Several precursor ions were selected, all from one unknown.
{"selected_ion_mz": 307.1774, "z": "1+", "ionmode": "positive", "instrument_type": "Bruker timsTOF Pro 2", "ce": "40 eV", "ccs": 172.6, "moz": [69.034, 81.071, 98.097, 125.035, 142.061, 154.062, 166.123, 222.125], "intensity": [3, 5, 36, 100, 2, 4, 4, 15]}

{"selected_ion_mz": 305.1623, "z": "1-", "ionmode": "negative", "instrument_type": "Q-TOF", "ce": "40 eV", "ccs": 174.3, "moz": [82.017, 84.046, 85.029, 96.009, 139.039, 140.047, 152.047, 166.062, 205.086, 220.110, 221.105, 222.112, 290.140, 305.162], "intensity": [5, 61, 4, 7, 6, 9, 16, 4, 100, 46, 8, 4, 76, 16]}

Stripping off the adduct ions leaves 306.1701 from 307.1774 as [M+H]+, 306.1696 from 305.1623 as [M-H]-.
FORMULA: C15H22N4O3
FRAGMENTS: from the [M+H]+ precursor, 222.125 C11H16N3O2+; 154.062 C6H8N3O2+; 125.035 C5H5N2O2+; 98.097 C6H12N+; 81.071 C6H9+
SMILES: COc1cc(C(=O)N2CCCCC(NC(=O)C3CC3)C2)n[nH]1
NAME: N-[(3S)-1-(5-methoxy-1H-pyrazole-3-carbonyl)azepan-3-yl]cyclopropanecarboxamide
